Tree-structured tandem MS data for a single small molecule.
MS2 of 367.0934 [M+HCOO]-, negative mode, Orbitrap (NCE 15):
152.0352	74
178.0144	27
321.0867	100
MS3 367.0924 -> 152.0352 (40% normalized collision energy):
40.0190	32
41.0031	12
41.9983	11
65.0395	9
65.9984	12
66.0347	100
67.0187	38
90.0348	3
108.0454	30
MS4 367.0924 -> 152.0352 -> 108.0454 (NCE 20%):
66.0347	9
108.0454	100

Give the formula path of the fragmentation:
C19H15N2O6- -(C12H9NO3)-> C7H6NO3- -(CO2)-> C6H6NO-
formula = C18H14N2O4
smiles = O=C(Nc1cc(O)cc(C(=O)O)c1)Nc1ccc2ccccc2c1
name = FzM1.8
